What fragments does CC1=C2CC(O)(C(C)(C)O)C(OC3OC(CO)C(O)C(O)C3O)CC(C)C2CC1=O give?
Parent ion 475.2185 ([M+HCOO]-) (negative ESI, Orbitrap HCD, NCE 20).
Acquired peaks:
- Big peaks, 30-100%: 429.2111 [C21H33O9-]
- Mid-size peaks, 5-30%: 59.0138 [C2H3O2-], 71.0138 [C3H3O2-], 87.0088 [C3H3O3-], 89.0244 [C3H5O3-], 101.0245 [C4H5O3-], 113.0245 [C5H5O3-], 119.0351 [C4H7O4-], 129.0194 [C5H5O4-], 143.0350 [C6H7O4-], 159.0300 [C6H7O5-], 161.0457 [C6H9O5-], 179.0560 [C6H11O6-], 191.1076 [C12H15O2-], 209.1179 [C12H17O3-], 267.1591 [C15H23O4-], 279.1071 [C11H19O8-], 339.1791, 411.2006 [C21H31O8-]
- Small peaks, 0-5%: 129.0557 [C6H9O3-]
